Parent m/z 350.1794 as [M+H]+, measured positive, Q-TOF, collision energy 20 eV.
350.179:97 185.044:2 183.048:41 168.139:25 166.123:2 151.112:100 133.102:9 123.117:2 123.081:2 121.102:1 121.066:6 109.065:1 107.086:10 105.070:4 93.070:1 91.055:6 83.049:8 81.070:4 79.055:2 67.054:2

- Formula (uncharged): C19H27NO3S
- Top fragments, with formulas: 183.048 C9H11O2S+, 168.139 C10H18NO+, 151.112 C10H15O+, 133.102 C10H13+, 121.066 C8H9O+, 107.086 C8H11+, 91.055 C7H7+, 83.049 C5H7O+
- Is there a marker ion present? 91.055 = benzyl/tropylium
- Rings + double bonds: 7
- Compound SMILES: CC(NC1C2CCOC2C12CCCC2)c1ccc(S(C)(=O)=O)cc1
